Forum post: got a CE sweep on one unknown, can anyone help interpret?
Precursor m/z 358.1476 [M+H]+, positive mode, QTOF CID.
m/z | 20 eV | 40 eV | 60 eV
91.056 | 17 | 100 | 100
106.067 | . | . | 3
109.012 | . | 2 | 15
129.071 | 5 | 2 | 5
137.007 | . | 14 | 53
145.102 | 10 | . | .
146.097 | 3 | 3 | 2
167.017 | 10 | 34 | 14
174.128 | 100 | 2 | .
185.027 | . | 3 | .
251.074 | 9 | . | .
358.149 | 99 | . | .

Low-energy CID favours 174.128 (C12H16N+), whereas high-energy CID favours 91.056 (C7H7+).
Determine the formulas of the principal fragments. 174.128 C12H16N+, 167.017 C8H7O2S+, 145.102 C11H13+, 137.007 C7H5OS+, 109.012 C6H5S+, 91.056 C7H7+
Composition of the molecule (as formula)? C20H23NO3S
2D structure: O=C(c1cc2c(s1)CCOC2)N(Cc1ccccc1)CC1(CO)CC1
